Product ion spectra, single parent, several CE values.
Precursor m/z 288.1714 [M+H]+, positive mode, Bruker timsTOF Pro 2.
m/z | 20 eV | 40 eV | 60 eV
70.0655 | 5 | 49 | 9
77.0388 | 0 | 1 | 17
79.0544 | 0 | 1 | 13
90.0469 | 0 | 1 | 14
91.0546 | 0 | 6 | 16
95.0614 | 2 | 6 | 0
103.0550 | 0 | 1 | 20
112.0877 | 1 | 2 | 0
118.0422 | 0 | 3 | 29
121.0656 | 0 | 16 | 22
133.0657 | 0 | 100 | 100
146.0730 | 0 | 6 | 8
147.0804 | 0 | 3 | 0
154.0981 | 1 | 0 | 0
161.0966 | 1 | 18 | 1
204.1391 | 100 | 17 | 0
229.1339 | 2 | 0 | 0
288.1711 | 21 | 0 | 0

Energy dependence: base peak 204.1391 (C13H18NO+) at low CE -> 133.0657 (C9H9O+) at high CE.
formula	C16H21N3O2
smiles	COc1ccc(C2CCN(Cc3noc(C)n3)CC2)cc1
